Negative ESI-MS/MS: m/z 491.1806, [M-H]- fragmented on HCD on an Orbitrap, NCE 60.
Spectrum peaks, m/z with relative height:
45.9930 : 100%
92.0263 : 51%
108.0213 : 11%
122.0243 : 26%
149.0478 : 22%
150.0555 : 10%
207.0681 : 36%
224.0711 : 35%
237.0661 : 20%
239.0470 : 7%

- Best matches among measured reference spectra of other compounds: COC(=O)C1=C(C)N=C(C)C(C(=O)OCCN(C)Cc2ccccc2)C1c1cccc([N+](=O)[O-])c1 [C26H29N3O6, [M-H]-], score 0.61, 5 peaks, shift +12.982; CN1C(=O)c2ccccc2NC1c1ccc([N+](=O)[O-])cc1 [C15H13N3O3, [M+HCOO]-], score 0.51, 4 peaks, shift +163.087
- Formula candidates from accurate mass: C17H38Cl2N6O2S2 (+0.8 ppm), C27H28N2O7 (-3.6 ppm), C33H26F2O2 (-4.5 ppm); 166 CHNOPSFCl formulas within 5 ppm
- Which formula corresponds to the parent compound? C27H28N2O7
- Calculated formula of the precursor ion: C27H27N2O7-
- Peak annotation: 237.0661 C14H9N2O2-; 149.0478 C8H7NO2-; 122.0243 C6H4NO2-; 92.0263 C6H4O-; 45.9930 NO2-
- To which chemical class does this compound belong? Hydropyridines
- SMILES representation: COCCOC(=O)C1=C(C)NC(C)=C(C(=O)OCC=Cc2ccccc2)C1c1cccc([N+](=O)[O-])c1
- Proper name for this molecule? cilnidipine
